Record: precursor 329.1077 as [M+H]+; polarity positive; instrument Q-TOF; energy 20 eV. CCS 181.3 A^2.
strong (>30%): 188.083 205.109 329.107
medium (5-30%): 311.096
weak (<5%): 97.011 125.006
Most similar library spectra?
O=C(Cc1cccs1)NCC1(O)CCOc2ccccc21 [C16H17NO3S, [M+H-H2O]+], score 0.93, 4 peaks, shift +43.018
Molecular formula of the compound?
C16H16N4O2S
Main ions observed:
311.096 C16H15N4OS+; 205.109 C10H13N4O+; 188.083 C10H10N3O+; 125.006 C6H5OS+; 97.011 C5H5S+
Anyone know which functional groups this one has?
amide; methoxy; benzene ring; thiophene
What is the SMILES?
c1cc(-c2nc(CNC(=O)Cc3cccs3)n[nH]2)ccc1OC
